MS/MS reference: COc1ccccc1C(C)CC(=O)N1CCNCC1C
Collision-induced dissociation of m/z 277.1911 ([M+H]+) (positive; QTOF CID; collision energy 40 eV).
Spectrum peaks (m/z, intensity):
135.0809 100
105.0703 32
101.1077 30
103.0546 6
79.0546 5
84.0810 5
120.0576 4
77.0389 4
121.0649 3
